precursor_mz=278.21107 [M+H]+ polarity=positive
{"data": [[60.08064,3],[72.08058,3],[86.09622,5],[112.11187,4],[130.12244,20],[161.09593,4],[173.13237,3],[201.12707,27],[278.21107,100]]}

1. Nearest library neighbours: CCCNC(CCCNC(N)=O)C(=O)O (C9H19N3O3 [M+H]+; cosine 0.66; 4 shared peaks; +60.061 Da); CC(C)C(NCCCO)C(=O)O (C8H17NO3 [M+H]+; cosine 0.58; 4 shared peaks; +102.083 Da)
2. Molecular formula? C17H27NO2
3. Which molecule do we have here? Zenidolol
4. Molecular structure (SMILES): Cc1ccc(OCC(O)C(C)NC(C)C)c2c1CCC2
5. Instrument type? Orbitrap ID-X
6. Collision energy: NCE 20
